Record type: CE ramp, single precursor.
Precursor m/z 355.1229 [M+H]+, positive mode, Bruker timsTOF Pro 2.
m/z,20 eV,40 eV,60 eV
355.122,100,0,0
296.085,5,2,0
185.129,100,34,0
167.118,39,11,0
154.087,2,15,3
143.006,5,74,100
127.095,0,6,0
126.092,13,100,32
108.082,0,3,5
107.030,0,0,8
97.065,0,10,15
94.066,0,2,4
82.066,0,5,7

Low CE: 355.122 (C17H21ClFN2O3+) most intense. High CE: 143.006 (C7H5ClF+) most intense.
Formula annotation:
C17H20ClFN2O3
Resolved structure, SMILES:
CNC(=O)C12CCOCC1CN(C(=O)Cc1ccc(F)cc1Cl)C2
Best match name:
(3aR,7aR)-2-[2-(2-chloro-4-fluorophenyl)acetyl]-N-methyl-octahydropyrano[3,4-c]pyrrole-7a-carboxamide
